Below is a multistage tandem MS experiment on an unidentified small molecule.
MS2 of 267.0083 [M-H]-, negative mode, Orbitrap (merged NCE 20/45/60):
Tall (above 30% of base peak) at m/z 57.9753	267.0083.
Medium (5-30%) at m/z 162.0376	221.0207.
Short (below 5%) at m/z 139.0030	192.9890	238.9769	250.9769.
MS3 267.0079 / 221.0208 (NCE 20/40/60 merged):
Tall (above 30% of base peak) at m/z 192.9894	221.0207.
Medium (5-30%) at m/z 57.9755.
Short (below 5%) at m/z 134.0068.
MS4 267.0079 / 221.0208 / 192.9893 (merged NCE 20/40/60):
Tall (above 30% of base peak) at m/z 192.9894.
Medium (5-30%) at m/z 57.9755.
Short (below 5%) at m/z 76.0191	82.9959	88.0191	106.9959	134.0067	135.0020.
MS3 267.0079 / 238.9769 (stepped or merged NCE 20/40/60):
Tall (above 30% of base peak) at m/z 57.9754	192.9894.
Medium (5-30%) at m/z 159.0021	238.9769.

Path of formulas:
C11H11N2S3-, minus CH2S gives C10H9N2S2-, minus C2H4 gives C8H5N2S2-
C11H11N2S3-, minus C2H4 gives C9H7N2S3-
Molecular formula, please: C11H12N2S3. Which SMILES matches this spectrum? CSc1nc2sc3c(c2c(=S)[nH]1)CCCC3.
